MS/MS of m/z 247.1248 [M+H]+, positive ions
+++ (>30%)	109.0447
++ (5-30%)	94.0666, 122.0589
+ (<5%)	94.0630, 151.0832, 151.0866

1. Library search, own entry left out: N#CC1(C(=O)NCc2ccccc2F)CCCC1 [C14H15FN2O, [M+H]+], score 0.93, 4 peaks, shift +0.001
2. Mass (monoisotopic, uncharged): 246.1168
3. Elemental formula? C14H15FN2O
4. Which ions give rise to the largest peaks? 122.0589 C7H8NO+; 109.0447 C7H6F+
5. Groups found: amide; nitrile; benzene ring; aryl fluoride
6. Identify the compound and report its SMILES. N#CC1(C(=O)NCc2ccc(F)cc2)CCCC1
7. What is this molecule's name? 1-cyano-N-[(4-fluorophenyl)methyl]cyclopentane-1-carboxamide
8. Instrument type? Bruker timsTOF Pro 2
9. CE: 20 eV
10. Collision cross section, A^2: 158.4
